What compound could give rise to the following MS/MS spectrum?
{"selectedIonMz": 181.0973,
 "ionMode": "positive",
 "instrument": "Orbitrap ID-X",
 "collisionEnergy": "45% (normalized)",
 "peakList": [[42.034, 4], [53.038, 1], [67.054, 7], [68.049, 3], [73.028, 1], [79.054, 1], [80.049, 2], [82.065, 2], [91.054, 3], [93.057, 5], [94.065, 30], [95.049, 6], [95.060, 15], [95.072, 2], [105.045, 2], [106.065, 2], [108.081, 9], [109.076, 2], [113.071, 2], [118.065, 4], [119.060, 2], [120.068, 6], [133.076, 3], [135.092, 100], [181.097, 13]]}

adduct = [M+H]+
neutral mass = 180.0899
formula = C9H12N2O2
rdbe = 5
groups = carboxylic acid; pyrazole
smiles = Cn1ncc2c1CC(C(=O)O)CC2
